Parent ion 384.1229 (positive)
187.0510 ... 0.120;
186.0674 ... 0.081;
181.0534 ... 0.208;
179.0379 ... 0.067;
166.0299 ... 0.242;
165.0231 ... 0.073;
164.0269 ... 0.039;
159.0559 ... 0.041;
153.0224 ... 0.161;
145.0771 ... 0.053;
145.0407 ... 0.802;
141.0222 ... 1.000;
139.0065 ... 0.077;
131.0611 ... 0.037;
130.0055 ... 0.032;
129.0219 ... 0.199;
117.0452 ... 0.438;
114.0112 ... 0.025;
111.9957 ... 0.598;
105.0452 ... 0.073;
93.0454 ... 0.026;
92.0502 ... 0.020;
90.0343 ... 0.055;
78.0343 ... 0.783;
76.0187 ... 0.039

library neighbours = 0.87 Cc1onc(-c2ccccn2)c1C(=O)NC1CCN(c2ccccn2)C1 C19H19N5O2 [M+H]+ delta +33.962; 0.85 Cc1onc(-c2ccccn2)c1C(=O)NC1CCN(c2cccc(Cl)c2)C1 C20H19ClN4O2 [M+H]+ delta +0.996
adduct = [M+H]+
candidate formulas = C19H18ClN5O2 (+1.9 ppm), C13H19F2N3O8 (+4.2 ppm), C14H24ClFN3O4P (-5.4 ppm); 132 CHNOPSFCl formulas within 10 ppm
formula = C19H18ClN5O2
smiles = Cc1onc(-c2ccccn2)c1C(=O)NC1CCN(c2ncccc2Cl)C1
instrument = Bruker timsTOF Pro 2
collision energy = 60 eV
ccs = 186.0
